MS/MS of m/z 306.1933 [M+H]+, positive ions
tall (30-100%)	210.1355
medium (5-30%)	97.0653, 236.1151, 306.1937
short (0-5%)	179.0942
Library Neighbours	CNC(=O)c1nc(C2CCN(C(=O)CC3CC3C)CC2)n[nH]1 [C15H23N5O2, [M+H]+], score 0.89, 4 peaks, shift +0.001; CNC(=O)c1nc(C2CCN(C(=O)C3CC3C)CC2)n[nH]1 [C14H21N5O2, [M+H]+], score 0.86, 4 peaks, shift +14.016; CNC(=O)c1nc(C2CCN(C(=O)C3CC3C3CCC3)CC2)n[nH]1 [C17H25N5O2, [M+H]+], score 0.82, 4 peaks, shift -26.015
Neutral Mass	305.1852
Candidate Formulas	C12H24FN5O3 (-1.0 ppm), C15H23N5O2 (+2.8 ppm), C14H28ClN3O2 (-3.2 ppm), C10H24ClN9 (+5.6 ppm); 11 CHNOPSFCl formulas within 10 ppm
Formula	C15H23N5O2
Fragments	236.1151 C10H14N5O2+; 210.1355 C9H16N5O+; 97.0653 C6H9O+
Smiles	C1CN(C(=O)C2CC2(C)C)CCC1c1n[nH]c(C(=O)NC)n1
Instrument	Bruker timsTOF Pro 2
Collision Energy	20 eV
Ccs	178.6
